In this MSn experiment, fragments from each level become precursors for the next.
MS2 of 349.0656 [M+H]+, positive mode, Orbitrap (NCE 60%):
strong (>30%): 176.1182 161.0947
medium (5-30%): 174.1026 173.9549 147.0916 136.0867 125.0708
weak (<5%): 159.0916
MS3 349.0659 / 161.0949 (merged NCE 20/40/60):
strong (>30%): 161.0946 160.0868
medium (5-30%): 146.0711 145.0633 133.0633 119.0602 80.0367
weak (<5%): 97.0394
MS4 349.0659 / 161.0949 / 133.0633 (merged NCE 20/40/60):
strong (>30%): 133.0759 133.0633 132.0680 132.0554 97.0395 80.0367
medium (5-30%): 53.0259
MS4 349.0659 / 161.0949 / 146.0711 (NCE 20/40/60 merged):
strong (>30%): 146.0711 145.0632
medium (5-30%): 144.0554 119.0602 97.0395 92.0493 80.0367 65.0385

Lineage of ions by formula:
C15H18BrN4O+, minus C6H7BrNO gives C9H11N3+, minus C2H4 gives C7H7N3+
C15H18BrN4O+, minus C6H7BrNO gives C9H11N3+, minus CH3 gives C8H8N3+
Which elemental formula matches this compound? C15H17BrN4O. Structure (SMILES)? CCc1cnc(N2CCC(Oc3ccncc3Br)C2)nc1.
